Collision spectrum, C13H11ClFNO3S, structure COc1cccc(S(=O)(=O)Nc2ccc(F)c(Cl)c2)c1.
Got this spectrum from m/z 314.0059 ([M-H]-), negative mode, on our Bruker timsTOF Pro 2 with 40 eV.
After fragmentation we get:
strong (over 30%): 298.983, 234.014, 144.002
medium (5 to 30%): 314.006, 297.975, 199.044, 198.036, 179.037, 171.049, 142.994, 92.027
